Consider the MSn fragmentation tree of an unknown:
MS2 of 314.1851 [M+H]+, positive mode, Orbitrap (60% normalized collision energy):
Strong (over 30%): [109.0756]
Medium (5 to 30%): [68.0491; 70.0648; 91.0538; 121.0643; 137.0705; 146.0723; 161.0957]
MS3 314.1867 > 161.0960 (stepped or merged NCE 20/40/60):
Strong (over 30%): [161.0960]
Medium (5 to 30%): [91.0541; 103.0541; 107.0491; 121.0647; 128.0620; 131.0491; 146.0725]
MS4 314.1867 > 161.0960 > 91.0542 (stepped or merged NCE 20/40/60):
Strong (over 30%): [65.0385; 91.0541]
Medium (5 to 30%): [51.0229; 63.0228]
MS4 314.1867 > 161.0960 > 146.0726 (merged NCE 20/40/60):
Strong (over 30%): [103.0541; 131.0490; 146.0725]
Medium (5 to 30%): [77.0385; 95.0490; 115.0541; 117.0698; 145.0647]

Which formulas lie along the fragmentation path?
C18H24N3O2+ -(C7H11N3O)-> C11H13O+ -(C4H6O)-> C7H7+
C18H24N3O2+ -(C7H11N3O)-> C11H13O+ -(CH3)-> C10H10O+
So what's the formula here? C18H23N3O2
Compound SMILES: COc1ccc(C2CCCN2C(=O)Cc2c(C)n[nH]c2C)cc1
